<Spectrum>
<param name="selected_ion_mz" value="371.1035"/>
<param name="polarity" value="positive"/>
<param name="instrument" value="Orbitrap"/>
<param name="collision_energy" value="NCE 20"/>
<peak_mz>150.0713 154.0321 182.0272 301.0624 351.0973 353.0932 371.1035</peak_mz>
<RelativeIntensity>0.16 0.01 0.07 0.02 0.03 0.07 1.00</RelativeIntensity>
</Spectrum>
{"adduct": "[M+H]+", "neutral_losses": "H2O (water) to 353.0932; FH (hydrogen fluoride) to 351.0973", "formula": "C17H17F3N2O2S", "groups": "amide; benzene ring; thiazole; trifluoromethyl", "smiles": "CN(Cc1ccccc1C(F)(F)F)C(=O)c1cnc(C2CCCO2)s1"}
